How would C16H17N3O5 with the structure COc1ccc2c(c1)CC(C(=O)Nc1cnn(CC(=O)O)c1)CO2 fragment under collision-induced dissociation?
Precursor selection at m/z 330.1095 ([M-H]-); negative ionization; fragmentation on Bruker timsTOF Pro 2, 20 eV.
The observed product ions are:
96.0560 <6> <C4H6N3->
108.0557 <7> <C5H6N3->
148.0523 <7> <C7H6N3O->
150.0676 <5> <C7H8N3O->
162.0323 <10> <C7H4N3O2->
163.0768 <7> <C10H11O2->
177.0558 <84> <C10H9O3->
189.0561 <9> <C11H9O3->
191.0584 <10> <C10H9NO3->
206.0821 <8> <C11H12NO3->
244.0859 <8>
254.0698 <12> <C14H10N2O3->
259.1094 <14>
271.0966 <100>
286.1199 <65> <C15H16N3O3->
330.1096 <66> <C16H16N3O5->
Ion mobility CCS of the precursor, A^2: 172.8
